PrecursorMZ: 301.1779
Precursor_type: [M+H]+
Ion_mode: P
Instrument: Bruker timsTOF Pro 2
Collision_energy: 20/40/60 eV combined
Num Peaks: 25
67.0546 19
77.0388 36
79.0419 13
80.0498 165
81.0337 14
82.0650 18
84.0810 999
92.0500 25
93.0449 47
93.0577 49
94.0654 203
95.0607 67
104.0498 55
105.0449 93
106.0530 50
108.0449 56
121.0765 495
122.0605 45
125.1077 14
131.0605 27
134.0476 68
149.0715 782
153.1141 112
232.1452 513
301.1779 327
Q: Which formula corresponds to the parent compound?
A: C15H20N6O
Q: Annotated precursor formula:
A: C15H21N6O+
Q: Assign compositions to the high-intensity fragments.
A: 232.1452 C13H18N3O+; 149.0715 C8H9N2O+; 121.0765 C7H9N2+; 94.0654 C6H8N+; 84.0810 C5H10N+
Q: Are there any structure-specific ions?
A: 84.0810 = tetrahydropyridinium (piperidine type)
Q: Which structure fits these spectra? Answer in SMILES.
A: Cn1cc(C2CC2C(=O)N2CCCC(n3ccnn3)C2)cn1
